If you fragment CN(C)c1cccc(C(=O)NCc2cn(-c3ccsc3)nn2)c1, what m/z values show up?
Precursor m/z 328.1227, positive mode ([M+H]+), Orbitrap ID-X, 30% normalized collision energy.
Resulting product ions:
Abundant (> 30 %): 148.0753. Less abundant (5–30 %): 120.0804, 136.0212. Low abundance (≤ 5 %): 201.1020, 109.0103, 165.1019, 138.0909.
